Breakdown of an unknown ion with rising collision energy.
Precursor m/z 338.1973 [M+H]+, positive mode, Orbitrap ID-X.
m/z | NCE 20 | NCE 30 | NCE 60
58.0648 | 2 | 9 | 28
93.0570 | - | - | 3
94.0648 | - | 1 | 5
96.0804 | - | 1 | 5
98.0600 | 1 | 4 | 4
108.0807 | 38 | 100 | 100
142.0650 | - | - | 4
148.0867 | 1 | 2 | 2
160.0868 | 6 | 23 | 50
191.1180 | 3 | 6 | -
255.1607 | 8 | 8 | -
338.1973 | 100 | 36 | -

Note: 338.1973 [C19H24N5O+] is the top peak at low CE, replaced by 108.0807 [C7H10N+] once the energy is high.
- Annotate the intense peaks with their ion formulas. 160.0868 C9H10N3+; 108.0807 C7H10N+; 58.0648 C3H8N+
- Suggest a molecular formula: C19H23N5O
- Give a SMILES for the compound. o1nc(CN2CC3CN(c4nc5ccccc5n4C)CC3C2)cc1C
